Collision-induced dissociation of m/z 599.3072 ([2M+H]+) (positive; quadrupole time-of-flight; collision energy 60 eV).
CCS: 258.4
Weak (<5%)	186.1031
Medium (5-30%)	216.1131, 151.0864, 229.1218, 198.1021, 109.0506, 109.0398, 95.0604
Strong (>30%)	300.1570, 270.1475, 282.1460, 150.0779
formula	C14H17N7O
smiles	Cc1cc(NC2CCOC2c2ccnn2C)n2ncnc2n1
